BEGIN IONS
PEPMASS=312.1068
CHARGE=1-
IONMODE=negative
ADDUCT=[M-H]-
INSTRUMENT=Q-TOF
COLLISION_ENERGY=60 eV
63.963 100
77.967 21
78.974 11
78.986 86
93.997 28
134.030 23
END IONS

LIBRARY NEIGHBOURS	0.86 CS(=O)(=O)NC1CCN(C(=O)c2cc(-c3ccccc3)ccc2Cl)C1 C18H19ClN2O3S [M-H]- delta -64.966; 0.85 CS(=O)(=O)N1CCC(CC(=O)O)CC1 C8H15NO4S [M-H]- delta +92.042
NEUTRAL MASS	313.1136
FORMULA	C18H19NO2S
SMILES	CS(=O)(=O)NCC1CC2c3ccccc3C1c1ccccc12
